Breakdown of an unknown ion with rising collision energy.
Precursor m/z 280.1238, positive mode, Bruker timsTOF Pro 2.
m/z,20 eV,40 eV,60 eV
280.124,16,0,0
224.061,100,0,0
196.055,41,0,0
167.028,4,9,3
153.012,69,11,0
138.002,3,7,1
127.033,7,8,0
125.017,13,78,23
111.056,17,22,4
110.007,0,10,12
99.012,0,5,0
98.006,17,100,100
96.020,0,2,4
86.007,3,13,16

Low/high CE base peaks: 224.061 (C8H10N5OS+) / 98.006 (C4H4NS+).
1. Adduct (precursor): [M+H]+
2. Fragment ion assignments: 224.061 C8H10N5OS+; 153.012 C6H5N2OS+; 125.017 C5H5N2S+; 110.007 C5H4NS+; 98.006 C4H4NS+; 86.007 C3H4NS+
3. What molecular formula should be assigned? C12H17N5OS
4. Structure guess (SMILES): CN(Cc1nccs1)C(=O)c1cn(C(C)(C)C)nn1
